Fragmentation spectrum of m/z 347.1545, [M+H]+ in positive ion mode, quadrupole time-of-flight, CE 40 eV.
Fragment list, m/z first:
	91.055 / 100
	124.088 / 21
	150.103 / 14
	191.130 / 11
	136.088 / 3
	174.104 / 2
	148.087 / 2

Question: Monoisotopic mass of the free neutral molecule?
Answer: 346.1463
Question: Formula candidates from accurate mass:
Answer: C11H21F3N4O5 (+2.4 ppm), C17H22N4O2S (+2.5 ppm), C12H20F2N8S (-7.9 ppm), C11H27N2O8P (-9.5 ppm); 69 CHNOPSFCl formulas within 10 ppm
Question: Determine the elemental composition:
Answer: C17H22N4O2S
Question: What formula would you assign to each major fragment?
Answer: 191.130 C10H15N4+, 150.103 C8H12N3+, 124.088 C6H10N3+, 91.055 C7H7+
Question: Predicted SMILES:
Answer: Cc1cnc(N2CCN(S(=O)(=O)Cc3ccccc3)CC2)nc1C
